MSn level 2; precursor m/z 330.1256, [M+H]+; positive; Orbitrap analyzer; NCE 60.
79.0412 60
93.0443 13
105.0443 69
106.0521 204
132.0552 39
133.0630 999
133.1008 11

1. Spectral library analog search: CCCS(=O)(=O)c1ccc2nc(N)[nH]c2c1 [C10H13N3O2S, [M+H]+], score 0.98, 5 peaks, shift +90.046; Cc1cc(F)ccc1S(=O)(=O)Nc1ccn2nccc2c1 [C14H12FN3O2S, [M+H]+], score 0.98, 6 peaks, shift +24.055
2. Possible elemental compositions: C19H20ClNO2 (+0.2 ppm), C9H23N5O4S2 (-2.5 ppm), C15H18F3N3S (+2.9 ppm), C17H19N3O2S (-4.5 ppm); 28 CHNOPSFCl formulas within 5 ppm
3. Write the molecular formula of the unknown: C17H19N3O2S
4. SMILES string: Cc1cc(C)c(C)c(S(=O)(=O)Nc2ccn3nccc3c2)c1C
